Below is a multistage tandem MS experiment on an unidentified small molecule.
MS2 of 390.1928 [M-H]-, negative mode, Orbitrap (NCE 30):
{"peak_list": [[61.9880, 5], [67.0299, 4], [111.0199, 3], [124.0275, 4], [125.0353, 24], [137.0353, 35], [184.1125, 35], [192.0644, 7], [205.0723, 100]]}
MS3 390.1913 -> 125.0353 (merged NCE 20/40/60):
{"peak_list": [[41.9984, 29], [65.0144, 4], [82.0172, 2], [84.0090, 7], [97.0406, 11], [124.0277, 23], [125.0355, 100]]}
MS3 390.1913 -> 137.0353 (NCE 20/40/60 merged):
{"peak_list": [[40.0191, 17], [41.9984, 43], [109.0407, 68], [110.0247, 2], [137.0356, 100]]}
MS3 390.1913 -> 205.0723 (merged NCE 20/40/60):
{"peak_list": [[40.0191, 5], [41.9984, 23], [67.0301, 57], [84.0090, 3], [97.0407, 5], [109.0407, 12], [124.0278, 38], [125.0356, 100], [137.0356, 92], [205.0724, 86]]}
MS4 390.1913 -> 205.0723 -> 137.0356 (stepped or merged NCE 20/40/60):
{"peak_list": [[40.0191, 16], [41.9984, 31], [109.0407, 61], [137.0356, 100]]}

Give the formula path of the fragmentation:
C22H24N5O2- -(C17H19N3)-> C5H5N2O2-
C22H24N5O2- -(C16H19N3)-> C6H5N2O2-
C22H24N5O2- -(C13H15N)-> C9H9N4O2- -(C3H4N2)-> C6H5N2O2-
Formula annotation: C22H25N5O2
Chemical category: Pyrroloindoles
Annotated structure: C=CC(C)(C)C12CC3C(=O)NC(Cc4cnc[nH]4)C(=O)N3C1Nc1ccccc12
Name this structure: 3,12-Dihydroroquefortine
